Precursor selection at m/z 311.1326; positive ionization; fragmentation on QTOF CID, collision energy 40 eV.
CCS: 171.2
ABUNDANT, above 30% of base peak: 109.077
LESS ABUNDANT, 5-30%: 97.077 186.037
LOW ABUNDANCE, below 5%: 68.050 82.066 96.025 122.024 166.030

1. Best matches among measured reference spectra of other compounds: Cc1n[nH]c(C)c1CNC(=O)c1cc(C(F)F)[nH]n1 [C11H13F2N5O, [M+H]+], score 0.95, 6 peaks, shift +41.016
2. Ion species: [M+H]+
3. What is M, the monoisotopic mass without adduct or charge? 310.1241
4. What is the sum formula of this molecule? C14H16F2N4O2
5. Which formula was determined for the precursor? C14H17F2N4O2+
6. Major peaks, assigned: 186.037 C8H6F2NO2+; 109.077 C6H9N2+; 97.077 C5H9N2+
7. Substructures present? amide; pyridine; pyrazole
8. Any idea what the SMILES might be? Cc1n[nH]c(C)c1CNC(=O)c1cccnc1OCC(F)F
9. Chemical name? 2-(2,2-difluoroethoxy)-N-[(3,5-dimethyl-1H-pyrazol-4-yl)methyl]pyridine-3-carboxamide
